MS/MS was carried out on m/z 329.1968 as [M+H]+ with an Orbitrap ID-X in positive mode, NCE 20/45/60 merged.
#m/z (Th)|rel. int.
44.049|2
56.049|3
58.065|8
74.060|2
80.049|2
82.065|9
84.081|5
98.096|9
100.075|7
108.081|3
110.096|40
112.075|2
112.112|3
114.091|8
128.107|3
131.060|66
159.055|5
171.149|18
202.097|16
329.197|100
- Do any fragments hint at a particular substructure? 100.075 = methylene-morpholinium, 84.081 = tetrahydropyridinium (piperidine type)
- Which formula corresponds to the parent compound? C18H24N4O2
- SMILES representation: CCN1CCC2OCCN(C(=O)Cc3ccc4cn[nH]c4c3)C2C1
